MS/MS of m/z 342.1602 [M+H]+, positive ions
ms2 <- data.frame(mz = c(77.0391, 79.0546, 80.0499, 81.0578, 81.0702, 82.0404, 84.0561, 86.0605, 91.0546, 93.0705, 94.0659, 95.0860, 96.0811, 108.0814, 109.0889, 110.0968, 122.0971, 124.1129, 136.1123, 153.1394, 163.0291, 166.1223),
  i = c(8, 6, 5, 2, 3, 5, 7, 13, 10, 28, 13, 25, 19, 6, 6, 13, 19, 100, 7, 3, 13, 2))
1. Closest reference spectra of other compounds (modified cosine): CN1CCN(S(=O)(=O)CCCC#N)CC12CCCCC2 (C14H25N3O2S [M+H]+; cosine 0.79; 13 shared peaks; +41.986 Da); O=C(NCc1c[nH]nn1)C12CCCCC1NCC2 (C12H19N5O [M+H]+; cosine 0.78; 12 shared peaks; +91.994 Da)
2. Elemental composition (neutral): C14H23N5O3S
3. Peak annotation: 124.1129 C8H14N+; 122.0971 C8H12N+; 96.0811 C6H10N+; 95.0860 C7H11+; 93.0705 C7H9+
4. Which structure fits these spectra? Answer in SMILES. CC(=O)N1CCN(S(=O)(=O)c2cnnn2C)CC12CCCCC2
5. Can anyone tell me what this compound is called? 1-{4-[(1-methyl-1H-1,2,3-triazol-5-yl)sulfonyl]-1,4-diazaspiro[5.5]undecan-1-yl}ethan-1-one
6. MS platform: Bruker timsTOF Pro 2
7. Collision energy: 60 eV
8. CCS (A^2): 176.1
